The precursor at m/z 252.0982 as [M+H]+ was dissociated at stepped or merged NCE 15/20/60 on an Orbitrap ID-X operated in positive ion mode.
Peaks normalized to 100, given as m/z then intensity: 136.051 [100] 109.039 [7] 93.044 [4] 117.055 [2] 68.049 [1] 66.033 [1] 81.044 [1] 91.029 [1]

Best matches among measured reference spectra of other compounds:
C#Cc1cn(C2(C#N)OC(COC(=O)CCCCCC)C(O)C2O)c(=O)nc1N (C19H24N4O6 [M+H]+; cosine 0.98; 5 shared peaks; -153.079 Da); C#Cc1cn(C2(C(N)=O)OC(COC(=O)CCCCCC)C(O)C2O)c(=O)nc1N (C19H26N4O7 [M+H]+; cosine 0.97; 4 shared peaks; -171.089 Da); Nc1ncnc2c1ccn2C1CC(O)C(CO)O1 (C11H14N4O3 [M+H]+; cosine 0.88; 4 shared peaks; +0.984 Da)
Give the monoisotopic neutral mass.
251.0906
Possible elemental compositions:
C11H19ClFNS (-0.6 ppm), C11H13N3O4 (+1.3 ppm), C9H15F2N3OS (+2.1 ppm), C12H9N7 (-4.1 ppm), C6H14ClN7O2 (+4.7 ppm); 6 CHNOPSFCl formulas within 5 ppm
Which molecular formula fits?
C11H13N3O4
What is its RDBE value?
7
Assigned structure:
C#Cc1cn(C2CC(O)C(CO)O2)c(=O)nc1N
Exam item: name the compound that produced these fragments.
5-Ethynyl-2'-deoxycytidine
